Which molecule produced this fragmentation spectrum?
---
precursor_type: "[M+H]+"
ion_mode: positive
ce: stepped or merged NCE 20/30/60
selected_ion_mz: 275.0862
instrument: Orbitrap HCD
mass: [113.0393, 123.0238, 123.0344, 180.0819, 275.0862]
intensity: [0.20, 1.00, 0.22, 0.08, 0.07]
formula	C11H15FN2O3S
smiles	CN(CCNS(C)(=O)=O)C(=O)c1ccc(F)cc1
